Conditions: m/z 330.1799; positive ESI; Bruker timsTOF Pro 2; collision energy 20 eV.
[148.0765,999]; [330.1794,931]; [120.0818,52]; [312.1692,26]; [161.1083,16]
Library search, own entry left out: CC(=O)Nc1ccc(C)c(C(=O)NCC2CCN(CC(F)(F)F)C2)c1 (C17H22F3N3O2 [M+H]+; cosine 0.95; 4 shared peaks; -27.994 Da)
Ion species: [M+H]+
What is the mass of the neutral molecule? 329.1715
Give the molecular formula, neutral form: C16H22F3N3O
Formula, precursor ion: C16H23F3N3O+
Identify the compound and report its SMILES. FC(F)(F)CN1CCC(CNC(=O)c2cccc(N(C)C)c2)C1
Compound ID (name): 3-(dimethylamino)-N-{[1-(2,2,2-trifluoroethyl)pyrrolidin-3-yl]methyl}benzamide
